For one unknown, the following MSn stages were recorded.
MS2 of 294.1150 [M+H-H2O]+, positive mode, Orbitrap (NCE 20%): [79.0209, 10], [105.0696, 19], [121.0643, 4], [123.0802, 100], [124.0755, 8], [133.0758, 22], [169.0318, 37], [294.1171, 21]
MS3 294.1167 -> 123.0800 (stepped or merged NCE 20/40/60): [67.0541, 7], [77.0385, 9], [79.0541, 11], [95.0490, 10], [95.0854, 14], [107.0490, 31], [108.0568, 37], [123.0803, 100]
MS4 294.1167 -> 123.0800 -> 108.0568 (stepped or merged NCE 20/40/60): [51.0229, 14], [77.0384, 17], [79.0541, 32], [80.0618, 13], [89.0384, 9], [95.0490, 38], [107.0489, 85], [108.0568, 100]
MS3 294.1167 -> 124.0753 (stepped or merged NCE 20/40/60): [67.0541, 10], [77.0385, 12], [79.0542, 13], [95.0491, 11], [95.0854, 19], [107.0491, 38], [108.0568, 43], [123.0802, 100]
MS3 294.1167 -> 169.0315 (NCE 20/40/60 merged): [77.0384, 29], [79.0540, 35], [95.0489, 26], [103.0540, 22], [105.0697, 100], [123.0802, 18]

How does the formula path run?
C15H20NO3S+ -(C8H10O2S)-> C7H10NO+
C15H20NO3S+ -(C7H11NO)-> C8H9O2S+
FORMULA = C15H21NO4S
SMILES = Cc1ccc(C)c(S(=O)(=O)N2CCCC2CCC(=O)O)c1
